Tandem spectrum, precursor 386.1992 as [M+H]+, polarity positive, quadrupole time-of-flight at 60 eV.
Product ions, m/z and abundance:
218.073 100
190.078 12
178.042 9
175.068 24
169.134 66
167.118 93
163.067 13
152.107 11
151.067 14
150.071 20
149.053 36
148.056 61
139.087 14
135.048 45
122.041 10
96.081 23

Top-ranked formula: C20H24FN5O2
Name: N-[1-(3-fluorophenyl)-5-methyl-1H-pyrazol-3-yl]-2-methyl-1-oxo-2,8-diazaspiro[4.5]decane-8-carboxamide
Putative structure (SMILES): C1CN(C(=O)Nc2cc(C)n(-c3cccc(F)c3)n2)CCC12CCN(C)C2=O
